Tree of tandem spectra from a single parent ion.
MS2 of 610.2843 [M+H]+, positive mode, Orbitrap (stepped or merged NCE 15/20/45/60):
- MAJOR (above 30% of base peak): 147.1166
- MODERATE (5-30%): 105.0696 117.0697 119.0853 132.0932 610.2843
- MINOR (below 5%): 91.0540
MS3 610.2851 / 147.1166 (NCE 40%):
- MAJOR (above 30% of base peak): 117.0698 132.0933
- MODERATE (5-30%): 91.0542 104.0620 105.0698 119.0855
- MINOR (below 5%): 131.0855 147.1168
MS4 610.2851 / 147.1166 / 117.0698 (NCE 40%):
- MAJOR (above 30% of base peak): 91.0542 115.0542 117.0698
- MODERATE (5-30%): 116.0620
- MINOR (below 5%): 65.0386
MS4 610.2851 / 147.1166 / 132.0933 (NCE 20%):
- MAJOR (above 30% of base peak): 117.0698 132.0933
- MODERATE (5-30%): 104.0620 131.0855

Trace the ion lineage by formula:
C35H40N5O3S+, minus C24H25N5O3S gives C11H15+, minus C2H6 gives C9H9+
C35H40N5O3S+, minus C24H25N5O3S gives C11H15+, minus CH3 gives C10H12+
1. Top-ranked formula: C35H39N5O3S
2. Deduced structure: CCn1c(CCCc2ccc(-c3ccc(NS(=O)(=O)c4ccccc4)cn3)cc2)nn(Cc2ccc(C(C)(C)C)cc2)c1=O
